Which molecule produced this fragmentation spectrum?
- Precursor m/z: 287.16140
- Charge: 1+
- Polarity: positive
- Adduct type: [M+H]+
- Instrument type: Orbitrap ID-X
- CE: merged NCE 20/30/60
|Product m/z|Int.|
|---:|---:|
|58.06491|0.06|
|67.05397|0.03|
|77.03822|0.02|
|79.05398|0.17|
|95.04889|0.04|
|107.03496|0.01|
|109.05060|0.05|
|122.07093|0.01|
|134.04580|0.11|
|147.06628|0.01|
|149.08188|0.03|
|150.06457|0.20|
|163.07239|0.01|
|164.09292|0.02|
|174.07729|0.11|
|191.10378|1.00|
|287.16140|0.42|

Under [M+H]+, neutral M equals 287.16140 - 1.0073 = 286.1541 Da.
8 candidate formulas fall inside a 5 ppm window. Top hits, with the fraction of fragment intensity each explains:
C14H18N6O -0.3 ppm, 100%
C16H21F3O -1.1 ppm, 78%
C11H19FN6O2 -4.3 ppm, 34%
C13H22N2O5 +4.4 ppm, 17%
Flag: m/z 134.04580 has no C16H21F3O-derived formula; C14H18N6O gives C5H4N5+.
Fragment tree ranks C14H18N6O first (-0.3 ppm, RDBE 9).
Taking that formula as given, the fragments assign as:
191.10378 C8H11N6+, loss of C6H8O
174.07729 C8H8N5+, loss of C6H11NO
150.06457 C5H6N6+, loss of C9H13O
134.04580 C5H4N5+, loss of C9H15NO
79.05398 C6H7+, loss of C8H12N6O
Fragment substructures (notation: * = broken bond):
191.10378 *n1cnc2c(NC3CC3)nc(N)nc21
174.07729 *c1nc(NC2CC2)c2ncn(*)c2n1
150.06457 *Nc1nc(N)nc2c1ncn2*
134.04580 *c1nc(N)nc2c1ncn2*
How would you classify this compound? Cyclopentyl nucleosides
On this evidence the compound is abacavir (C14H18N6O), SMILES Nc1nc(NC2CC2)c2ncn(C3C=CC(CO)C3)c2n1.
